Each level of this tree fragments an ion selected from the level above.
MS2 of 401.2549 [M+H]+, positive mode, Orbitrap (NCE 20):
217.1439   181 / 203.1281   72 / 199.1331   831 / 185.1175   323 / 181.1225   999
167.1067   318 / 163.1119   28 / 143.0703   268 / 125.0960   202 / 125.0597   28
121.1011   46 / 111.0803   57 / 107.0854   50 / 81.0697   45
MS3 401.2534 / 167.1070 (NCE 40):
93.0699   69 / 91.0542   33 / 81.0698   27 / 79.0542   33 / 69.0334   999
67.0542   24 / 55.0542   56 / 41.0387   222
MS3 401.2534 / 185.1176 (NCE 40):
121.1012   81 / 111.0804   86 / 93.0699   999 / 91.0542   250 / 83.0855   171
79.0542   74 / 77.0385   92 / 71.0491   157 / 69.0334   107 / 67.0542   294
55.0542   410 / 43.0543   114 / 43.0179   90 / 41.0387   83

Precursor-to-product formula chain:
C21H37O7+, minus C11H22O5 gives C10H15O2+
C21H37O7+, minus C11H20O4 gives C10H17O3+
- Assigned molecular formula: C21H36O7
- Metabolite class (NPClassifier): Polyketides; Polyethers; Macrotetrolides
- Structure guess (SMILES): CCC(O)CC1CCC(C(C)C(=O)OC(C)CC2CCC(C(C)C(=O)O)O2)O1
- Record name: Bonactin
